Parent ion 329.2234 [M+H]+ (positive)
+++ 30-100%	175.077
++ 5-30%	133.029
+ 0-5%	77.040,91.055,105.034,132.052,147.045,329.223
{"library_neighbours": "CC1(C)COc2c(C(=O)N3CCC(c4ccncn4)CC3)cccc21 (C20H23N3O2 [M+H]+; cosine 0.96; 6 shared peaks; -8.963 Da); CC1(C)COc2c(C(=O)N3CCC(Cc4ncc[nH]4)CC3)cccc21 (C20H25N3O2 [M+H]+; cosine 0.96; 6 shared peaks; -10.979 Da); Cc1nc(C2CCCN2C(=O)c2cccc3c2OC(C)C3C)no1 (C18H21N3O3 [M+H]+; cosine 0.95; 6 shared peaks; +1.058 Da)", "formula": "C20H28N2O2", "fragments": "175.077 C11H11O2+; 133.029 C8H5O2+; 105.034 C7H5O+", "diagnostic_ions": "105.034 = benzoyl", "rdbe": "8", "name": "N-(2-cyanoethyl)-N-(2-ethylbutyl)-2,2-dimethyl-2,3-dihydro-1-benzofuran-7-carboxamide", "smiles": "CCC(CC)CN(CCC#N)C(=O)c1cccc2c1OC(C)(C)C2", "instrument": "Bruker timsTOF Pro 2", "collision_energy": "20/40/60 eV combined", "ccs": "181.4"}
